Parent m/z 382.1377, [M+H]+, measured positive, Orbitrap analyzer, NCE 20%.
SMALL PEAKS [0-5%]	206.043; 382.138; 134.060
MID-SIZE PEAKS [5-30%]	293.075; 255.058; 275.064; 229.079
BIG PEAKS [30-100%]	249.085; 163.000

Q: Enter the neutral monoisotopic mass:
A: 381.1300
Q: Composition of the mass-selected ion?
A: C18H19F3N3O3+
Q: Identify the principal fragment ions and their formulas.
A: 275.064 C11H10F3N2O3+, 255.058 C11H9F2N2O3+, 249.085 C10H12F3N2O2+, 229.079 C10H11F2N2O2+, 163.000 C6H2F3O2+
Q: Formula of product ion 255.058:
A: C11H9F2N2O3+
Q: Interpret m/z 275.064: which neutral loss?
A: C7H9N
Q: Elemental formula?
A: C18H18F3N3O3
Q: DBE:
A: 10
Q: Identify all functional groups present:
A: amide; urea; benzene ring; piperazine; furan; trifluoromethyl
Q: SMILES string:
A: Cc1ccc(NC(=O)N2CCN(C(=O)c3ccoc3C(F)(F)F)CC2)cc1
